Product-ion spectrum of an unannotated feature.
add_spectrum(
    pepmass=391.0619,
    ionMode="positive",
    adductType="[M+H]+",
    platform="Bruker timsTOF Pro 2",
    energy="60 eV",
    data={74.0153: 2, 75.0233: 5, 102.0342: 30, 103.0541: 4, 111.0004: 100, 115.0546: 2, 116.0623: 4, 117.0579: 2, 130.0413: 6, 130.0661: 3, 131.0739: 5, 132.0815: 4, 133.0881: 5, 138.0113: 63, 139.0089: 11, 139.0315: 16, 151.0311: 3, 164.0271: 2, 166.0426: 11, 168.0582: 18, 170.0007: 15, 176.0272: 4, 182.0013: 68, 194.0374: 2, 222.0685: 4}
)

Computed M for [M+H]+: 391.0619 - 1.0073 = 390.0546
10 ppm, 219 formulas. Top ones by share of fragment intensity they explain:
C15H11FN6O4S -0.1 ppm, 100%
C12H16Cl2N8OS +0.4 ppm, 100%
C16H17Cl2FN2O4 -0.8 ppm, 100%
C19H16Cl2N2O3 +2.1 ppm, 100%
Rather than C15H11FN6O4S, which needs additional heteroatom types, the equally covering C19H16Cl2N2O3 is selected (+2.1 ppm, RDBE 12).
Product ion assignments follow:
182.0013 C8H5ClNO2+, loss of C11H12ClNO
170.0007 C7H5ClNO2+, loss of C12H12ClNO
168.0582 C9H11ClN+, loss of C10H6ClNO3
166.0426 C9H9ClN+, loss of C10H8ClNO3
139.0315 C8H8Cl+, loss of C11H9ClN2O3
138.0113 C7H5ClN+, loss of C12H12ClNO3
111.0004 C6H4Cl+, loss of C13H13ClN2O3
102.0342 C7H4N+, loss of C12H13Cl2NO3
75.0233 C6H3+, loss of C13H14Cl2N2O3
With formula C19H16Cl2N2O3, the structure that explains the spectrum is O=C(CCn1c(=O)oc2cc(Cl)ccc21)N1CCc2ccc(Cl)cc2C1.
